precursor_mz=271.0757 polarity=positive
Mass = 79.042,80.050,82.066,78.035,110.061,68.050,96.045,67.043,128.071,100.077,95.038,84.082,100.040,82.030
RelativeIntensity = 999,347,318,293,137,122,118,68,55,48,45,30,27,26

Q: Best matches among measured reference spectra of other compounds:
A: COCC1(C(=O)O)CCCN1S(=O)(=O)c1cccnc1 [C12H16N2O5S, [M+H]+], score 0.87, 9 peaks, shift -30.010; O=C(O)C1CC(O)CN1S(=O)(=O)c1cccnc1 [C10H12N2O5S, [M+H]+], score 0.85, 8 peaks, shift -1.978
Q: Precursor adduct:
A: [M+H]+
Q: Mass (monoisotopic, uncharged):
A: 270.0674
Q: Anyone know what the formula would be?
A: C11H14N2O4S
Q: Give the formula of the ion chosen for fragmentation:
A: C11H15N2O4S+
Q: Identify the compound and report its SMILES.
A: S(=O)(=O)(c1cccnc1)N1CCCC(C(=O)O)C1
Q: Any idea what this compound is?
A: 1-(pyridine-3-sulfonyl)piperidine-3-carboxylic acid
Q: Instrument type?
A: Bruker timsTOF Pro 2
Q: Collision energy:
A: 60 eV
Q: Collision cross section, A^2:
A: 157.0
